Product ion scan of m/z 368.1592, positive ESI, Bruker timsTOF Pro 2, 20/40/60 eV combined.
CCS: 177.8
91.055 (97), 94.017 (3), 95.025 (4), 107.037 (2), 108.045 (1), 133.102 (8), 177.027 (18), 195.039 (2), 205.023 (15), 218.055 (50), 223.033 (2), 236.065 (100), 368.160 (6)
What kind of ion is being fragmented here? [M+H]+
From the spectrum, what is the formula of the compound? C18H20F3N3O2
Deduced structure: CCC(Cc1ccccc1)N(C)C(=O)c1ccc(OCC(F)(F)F)nn1
